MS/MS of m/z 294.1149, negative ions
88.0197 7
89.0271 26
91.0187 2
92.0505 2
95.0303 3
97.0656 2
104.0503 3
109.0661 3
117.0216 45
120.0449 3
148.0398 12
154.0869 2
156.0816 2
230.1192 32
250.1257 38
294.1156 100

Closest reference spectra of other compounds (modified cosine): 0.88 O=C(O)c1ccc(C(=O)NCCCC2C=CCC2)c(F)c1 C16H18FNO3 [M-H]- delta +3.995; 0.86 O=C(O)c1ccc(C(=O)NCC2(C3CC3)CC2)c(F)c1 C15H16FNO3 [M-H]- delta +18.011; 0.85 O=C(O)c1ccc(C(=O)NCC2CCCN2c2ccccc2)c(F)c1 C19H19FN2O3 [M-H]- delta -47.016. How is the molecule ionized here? [M-H]-. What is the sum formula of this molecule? C15H18FNO4. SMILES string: O=C(O)c1ccc(C(=O)NCC2CCCCC2O)c(F)c1. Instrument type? Bruker timsTOF Pro 2. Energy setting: stepped 20/40/60 eV. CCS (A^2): 178.1.
